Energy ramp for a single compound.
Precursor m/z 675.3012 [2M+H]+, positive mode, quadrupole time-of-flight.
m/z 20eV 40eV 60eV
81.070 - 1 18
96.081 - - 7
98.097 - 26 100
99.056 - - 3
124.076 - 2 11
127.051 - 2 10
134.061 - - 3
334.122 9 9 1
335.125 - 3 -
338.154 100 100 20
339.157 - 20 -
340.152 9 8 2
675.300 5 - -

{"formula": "C16H23N3O3S", "smiles": "CCNS(=O)(=O)c1cccc(CNC(=O)N2CC3CCC3C2)c1"}
